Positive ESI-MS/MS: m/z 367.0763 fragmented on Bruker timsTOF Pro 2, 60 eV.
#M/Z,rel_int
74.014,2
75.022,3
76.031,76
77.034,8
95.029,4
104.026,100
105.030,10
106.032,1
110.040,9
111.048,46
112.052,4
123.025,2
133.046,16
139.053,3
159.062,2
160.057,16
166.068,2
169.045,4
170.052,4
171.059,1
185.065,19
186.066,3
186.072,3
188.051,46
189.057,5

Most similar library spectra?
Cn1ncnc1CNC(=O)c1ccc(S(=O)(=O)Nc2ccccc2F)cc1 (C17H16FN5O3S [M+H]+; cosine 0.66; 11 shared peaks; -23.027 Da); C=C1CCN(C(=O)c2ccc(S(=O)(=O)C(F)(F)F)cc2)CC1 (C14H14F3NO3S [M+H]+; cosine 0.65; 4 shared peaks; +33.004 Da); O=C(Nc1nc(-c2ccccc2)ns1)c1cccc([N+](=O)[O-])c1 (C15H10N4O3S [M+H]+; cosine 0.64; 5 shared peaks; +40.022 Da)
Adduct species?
[M+H]+
Formula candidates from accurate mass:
C16H15FN2O5S (+1.2 ppm), C13H20Cl2N4O2S (+1.7 ppm), C11H21F2O7PS (-6.4 ppm), C15H18F3O3PS (+6.5 ppm), C9H16Cl2N10S (+9.0 ppm); 161 CHNOPSFCl formulas within 10 ppm
Proposed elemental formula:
C16H15FN2O5S
Propose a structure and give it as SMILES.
c1c(C(=O)NCC(=O)OC)cccc1S(=O)(=O)Nc1ccc(F)cc1
Exam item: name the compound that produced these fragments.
methyl 2-({3-[(4-fluorophenyl)sulfamoyl]phenyl}formamido)acetate
